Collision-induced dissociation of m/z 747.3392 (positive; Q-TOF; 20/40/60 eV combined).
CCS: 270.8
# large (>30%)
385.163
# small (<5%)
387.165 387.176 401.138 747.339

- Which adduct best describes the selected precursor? [2M+Na]+
- Based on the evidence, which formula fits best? C21H22N4O2
